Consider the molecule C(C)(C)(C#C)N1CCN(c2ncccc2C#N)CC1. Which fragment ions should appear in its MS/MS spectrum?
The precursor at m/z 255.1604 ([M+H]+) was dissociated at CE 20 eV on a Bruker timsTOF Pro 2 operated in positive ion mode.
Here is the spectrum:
strong [> 30 %]: 189.114 [C10H13N4+]	146.072 [C8H8N3+]
medium [5–30 %]: 255.161 [C15H19N4+]	187.098 [C10H11N4+]	173.083 [C9H9N4+]
weak [≤ 5 %]: 172.088 [C10H10N3+]	158.072 [C9H8N3+]	67.054 [C5H7+]
Ion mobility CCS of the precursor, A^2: 160.3
